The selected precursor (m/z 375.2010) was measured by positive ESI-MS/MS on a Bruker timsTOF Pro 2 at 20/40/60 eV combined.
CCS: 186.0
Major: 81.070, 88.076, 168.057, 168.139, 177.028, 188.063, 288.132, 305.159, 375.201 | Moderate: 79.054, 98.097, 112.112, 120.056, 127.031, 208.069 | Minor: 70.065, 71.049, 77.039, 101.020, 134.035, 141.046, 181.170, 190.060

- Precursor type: [M+H]+
- Exact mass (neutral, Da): 374.1930
- Candidate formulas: C18H29F2N2O2P (+0.7 ppm), C17H25F3N4O2 (+2.0 ppm), C13H32FN4O3PS (+5.5 ppm), C13H32Cl2N6O2 (-7.1 ppm); 67 CHNOPSFCl formulas within 10 ppm
- What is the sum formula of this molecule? C17H25F3N4O2
- Peak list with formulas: 288.132 C13H17F3N3O+, 177.028 C6H4F3N2O+, 168.139 C10H18NO+
- What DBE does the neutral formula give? 6
- Predicted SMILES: CCCC(=O)NC1CCC(N(C)C(=O)c2cnn(C)c2C(F)(F)F)CC1
